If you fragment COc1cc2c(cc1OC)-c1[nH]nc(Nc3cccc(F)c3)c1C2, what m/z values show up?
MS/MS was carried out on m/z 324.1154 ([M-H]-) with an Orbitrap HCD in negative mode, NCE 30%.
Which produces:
#1 280.078(3)
#2 294.067(100) C16H9FN3O2-
#3 309.091(52) C17H12FN3O2-
#4 324.114(11) C18H15FN3O2-
